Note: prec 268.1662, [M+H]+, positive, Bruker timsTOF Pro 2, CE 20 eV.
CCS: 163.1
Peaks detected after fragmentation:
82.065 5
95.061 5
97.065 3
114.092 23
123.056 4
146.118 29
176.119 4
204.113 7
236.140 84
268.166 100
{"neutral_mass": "267.1583", "candidate_formulas": "C13H21N3O3 (+2.4 ppm), C11H23F2N3S (+3.2 ppm), C11H26NO4P (-3.8 ppm), C8H22ClN7O (+5.6 ppm); 10 CHNOPSFCl formulas within 10 ppm", "formula": "C13H21N3O3", "neutral_losses": "CH4O (methanol) to 236.140", "smiles": "COCC1CC(OC)CN1C(=O)Cc1ccnn1C"}
